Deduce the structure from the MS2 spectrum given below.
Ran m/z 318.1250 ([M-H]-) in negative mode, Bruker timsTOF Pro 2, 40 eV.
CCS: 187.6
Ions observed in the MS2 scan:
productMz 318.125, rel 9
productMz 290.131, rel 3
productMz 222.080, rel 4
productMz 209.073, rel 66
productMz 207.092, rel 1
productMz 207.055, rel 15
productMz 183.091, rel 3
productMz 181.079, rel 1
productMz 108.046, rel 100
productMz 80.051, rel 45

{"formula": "C19H17N3O2", "smiles": "Cn1ccc(C(=O)Nc2ccc(Cc3ccncc3)cc2)cc1=O"}
